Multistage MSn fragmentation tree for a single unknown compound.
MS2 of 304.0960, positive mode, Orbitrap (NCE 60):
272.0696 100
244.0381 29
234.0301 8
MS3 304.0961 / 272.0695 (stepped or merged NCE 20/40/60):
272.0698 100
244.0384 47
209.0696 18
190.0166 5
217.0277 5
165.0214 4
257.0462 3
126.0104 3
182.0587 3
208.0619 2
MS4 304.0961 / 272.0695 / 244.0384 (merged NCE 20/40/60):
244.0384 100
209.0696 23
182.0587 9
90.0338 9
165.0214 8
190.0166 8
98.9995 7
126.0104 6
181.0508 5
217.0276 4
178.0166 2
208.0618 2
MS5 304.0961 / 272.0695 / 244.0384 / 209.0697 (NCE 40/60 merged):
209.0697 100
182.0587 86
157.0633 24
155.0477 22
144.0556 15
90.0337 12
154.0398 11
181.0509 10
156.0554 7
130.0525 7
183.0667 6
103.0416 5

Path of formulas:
C14H15ClN5O+, minus CH4O gives C13H11ClN5+, minus C2H4 gives C11H7ClN5+, minus Cl gives C11H7N5+
1. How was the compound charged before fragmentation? [M+H]+
2. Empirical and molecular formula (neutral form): C14H14ClN5O
3. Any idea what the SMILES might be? n1cnc2c(ncn2CC)c1Nc1cc(Cl)ccc1OC
